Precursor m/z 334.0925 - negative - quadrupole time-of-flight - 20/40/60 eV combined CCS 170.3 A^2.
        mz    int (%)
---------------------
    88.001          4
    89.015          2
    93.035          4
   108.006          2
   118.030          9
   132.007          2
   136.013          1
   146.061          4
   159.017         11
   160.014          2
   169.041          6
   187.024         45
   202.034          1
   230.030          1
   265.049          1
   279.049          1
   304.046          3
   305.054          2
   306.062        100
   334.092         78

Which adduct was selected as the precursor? [M-H]-. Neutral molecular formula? C15H12F3N5O. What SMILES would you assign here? FC(F)(F)c1nnc2ccc(NC3CCOc4ccccc43)nn12.
